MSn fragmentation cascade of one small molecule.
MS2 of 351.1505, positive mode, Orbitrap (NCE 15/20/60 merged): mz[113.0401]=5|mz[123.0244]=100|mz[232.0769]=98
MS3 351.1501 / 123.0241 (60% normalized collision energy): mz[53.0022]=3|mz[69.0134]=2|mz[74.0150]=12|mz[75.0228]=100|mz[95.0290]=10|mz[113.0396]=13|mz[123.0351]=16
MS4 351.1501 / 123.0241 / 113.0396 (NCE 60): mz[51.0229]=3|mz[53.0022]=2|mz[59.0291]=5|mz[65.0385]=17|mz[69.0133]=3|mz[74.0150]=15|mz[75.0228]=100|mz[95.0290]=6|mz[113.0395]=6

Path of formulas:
C21H20FN2O2+, minus C14H16N2O gives C7H4FO+
Which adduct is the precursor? [M+H]+
Formula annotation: C21H19FN2O2
Annotation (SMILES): O=C(NCC(c1ccco1)N1CCc2ccccc21)c1cccc(F)c1
